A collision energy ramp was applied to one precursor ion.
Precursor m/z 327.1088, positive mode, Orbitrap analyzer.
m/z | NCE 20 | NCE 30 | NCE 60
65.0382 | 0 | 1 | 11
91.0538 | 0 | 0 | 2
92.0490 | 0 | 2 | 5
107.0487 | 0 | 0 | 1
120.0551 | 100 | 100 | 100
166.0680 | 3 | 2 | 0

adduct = [M+H]+
fragments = 120.0551 C6H6N3+
formula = C16H14N4O4
smiles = O=C(NC(C(=O)O)n1nnc2ccccc21)OCc1ccccc1
